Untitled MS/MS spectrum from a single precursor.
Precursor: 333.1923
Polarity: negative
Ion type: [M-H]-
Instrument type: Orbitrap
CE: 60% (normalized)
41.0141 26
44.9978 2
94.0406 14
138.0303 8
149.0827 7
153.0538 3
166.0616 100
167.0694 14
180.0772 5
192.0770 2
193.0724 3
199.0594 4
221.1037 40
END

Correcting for [M-H]-, the parent compound comes out at 333.1923 + 1.0073 = 334.1996 Da.
Searched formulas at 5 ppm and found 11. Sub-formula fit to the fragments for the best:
C12H27ClN8O -0.2 ppm, 39%
C11H27N8O2P +0.4 ppm, 79%
C10H23FN10O2 +1.9 ppm, 79%
C17H26N4O3 -2.7 ppm, 98%
C10H26N10OS -4.8 ppm, 38%
Scoring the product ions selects C17H26N4O3 (mass error -2.7 ppm, RDBE 7).
Can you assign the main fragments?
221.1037 C10H13N4O2-, loss of C7H12O
167.0694 C7H9N3O2-, loss of C10H16NO
166.0616 C7H8N3O2-, loss of C10H17NO
138.0303 C5H4N3O2-, loss of C12H21NO
94.0406 C4H4N3-, loss of C13H21NO3
Possible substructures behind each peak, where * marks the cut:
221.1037 *N1CCC(c2nc(C(=O)OCC)n[nH]2)CC1
138.0303 *c1nc(C(=O)OCC)n[nH]1
Answer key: ethyl 3-[1-(2-ethyl-2-methylbut-3-enoyl)piperidin-4-yl]-1H-1,2,4-triazole-5-carboxylate (C17H26N4O3); SMILES C=CC(C)(CC)C(=O)N1CCC(c2nc(C(=O)OCC)n[nH]2)CC1
